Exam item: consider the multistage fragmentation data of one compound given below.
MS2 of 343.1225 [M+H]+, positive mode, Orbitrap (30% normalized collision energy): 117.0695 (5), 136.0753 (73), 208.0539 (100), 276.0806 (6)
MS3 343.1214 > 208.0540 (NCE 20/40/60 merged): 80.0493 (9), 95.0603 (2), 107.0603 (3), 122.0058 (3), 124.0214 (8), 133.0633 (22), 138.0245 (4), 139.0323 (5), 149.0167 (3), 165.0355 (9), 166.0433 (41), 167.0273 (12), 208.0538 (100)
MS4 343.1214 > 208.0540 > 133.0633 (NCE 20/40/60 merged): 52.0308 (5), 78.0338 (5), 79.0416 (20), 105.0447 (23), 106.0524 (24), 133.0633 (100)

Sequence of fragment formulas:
C17H19N4O2S+ -(C8H9NO)-> C9H10N3OS+
1. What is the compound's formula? C17H18N4O2S
2. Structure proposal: CC(=O)Nc1ccc2nc(NC(=O)CCCn3cccc3)sc2c1
